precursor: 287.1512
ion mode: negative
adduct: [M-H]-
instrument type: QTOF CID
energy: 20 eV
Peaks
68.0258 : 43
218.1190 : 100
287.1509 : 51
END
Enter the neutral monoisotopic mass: 288.1586. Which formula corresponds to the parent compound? C15H20N4O2. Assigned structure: CC(CCc1ccc(O)cc1)NC(=O)CCn1ccnn1.
